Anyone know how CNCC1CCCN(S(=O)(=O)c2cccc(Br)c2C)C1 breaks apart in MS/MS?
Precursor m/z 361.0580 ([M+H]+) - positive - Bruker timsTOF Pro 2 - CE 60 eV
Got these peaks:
m/z 232.927, y 6, ion C7H6BrO2S+
m/z 196.971, y 2
m/z 182.981, y 2
m/z 168.966, y 100, ion C7H6Br+
m/z 112.114, y 4, ion C7H14N+
m/z 108.058, y 4
m/z 96.081, y 9, ion C6H10N+
m/z 90.047, y 42, ion C7H6+
m/z 89.039, y 17, ion C7H5+
m/z 84.082, y 4, ion C5H10N+
m/z 82.066, y 31, ion C5H8N+
